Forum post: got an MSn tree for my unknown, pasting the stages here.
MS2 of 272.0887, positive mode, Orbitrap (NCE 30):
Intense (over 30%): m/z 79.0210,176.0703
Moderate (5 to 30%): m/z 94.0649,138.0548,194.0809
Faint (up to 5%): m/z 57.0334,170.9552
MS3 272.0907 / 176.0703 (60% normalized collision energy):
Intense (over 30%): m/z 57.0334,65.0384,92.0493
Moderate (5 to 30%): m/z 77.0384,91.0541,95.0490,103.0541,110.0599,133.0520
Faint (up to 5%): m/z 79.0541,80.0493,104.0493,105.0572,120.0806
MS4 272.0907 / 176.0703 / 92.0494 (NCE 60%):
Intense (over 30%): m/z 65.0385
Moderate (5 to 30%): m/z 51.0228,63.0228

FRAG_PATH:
C13H15NNaO4+, minus C3H5NaO2 gives C10H10NO2+, minus C4H4O2 gives C6H6N+
adduct	[M+Na]+
formula	C13H15NO4
smiles	COc1ccc(C)cc1N1CC(C(=O)O)CC1=O
name	1-(2-methoxy-5-methylphenyl)-5-oxopyrrolidine-3-carboxylic acid
